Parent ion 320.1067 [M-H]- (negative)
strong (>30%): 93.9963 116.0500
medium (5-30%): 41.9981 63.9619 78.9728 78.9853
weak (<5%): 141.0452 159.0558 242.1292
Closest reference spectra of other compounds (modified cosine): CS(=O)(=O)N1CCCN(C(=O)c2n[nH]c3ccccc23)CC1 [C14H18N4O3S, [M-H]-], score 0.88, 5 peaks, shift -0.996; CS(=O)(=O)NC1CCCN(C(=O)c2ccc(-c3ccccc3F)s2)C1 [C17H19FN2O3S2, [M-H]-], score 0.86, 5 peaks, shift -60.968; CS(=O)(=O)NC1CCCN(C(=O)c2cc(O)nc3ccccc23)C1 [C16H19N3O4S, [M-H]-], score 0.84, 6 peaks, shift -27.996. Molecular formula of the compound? C15H19N3O3S. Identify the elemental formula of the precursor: C15H18N3O3S-. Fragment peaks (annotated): 116.0500 C8H6N-, 93.9963 CH4NO2S-, 78.9853 CH3O2S-, 78.9728 HNO2S-, 41.9981 CNO-. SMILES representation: c1cccc2cc(C(=O)NC3CCCN(S(C)(=O)=O)C3)[nH]c12. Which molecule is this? N-(1-methanesulfonylpiperidin-3-yl)-1H-indole-2-carboxamide. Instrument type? Orbitrap ID-X. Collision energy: NCE 60%.
